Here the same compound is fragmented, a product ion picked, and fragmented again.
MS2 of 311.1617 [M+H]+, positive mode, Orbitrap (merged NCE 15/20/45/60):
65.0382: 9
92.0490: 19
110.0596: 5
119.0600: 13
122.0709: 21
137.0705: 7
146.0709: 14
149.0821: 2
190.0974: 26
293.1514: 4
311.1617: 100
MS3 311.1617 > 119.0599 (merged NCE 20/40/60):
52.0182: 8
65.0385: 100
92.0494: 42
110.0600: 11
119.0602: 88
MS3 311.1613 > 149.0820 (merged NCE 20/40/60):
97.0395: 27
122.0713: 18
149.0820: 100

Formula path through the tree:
C16H19N6O+ -(C9H12N4O)-> C7H7N2+
C16H19N6O+ -(C9H10N2O)-> C7H9N4+
Formula: C16H18N6O
Smiles: n1cnc(C(=O)N2CCN(c3ncccn3)CC2)cc1C1CC1
